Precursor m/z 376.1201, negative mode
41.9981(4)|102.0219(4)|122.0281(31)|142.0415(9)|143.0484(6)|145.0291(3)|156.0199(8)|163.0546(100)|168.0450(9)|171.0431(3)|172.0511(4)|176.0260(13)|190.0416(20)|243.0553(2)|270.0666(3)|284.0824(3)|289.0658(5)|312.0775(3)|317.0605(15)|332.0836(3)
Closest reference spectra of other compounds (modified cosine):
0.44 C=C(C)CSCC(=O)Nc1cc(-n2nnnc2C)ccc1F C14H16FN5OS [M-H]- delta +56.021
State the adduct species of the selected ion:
[M-H]-
What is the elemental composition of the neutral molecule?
C20H16FN5O2
Ion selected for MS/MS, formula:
C20H15FN5O2-
What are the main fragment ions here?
168.0450 C11H6NO-, 143.0484 C8H5N3-, 41.9981 CNO-
Structure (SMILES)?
COc1ccc(C(=O)Nc2ccc(F)c(-n3nnnc3C)c2)c2ccccc12
Instrument:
Orbitrap ID-X
Which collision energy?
60% (normalized)
